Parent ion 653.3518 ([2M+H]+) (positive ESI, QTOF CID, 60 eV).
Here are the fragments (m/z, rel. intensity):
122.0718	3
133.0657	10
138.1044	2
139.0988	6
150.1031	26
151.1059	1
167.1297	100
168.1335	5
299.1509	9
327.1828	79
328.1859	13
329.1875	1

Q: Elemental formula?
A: C18H22N4O2
Q: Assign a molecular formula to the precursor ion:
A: C36H45N8O4+
Q: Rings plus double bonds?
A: 10
Q: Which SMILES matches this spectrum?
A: Cn1c(CNC(=O)Cc2ccc3c(c2)CCO3)nnc1C1CCC1
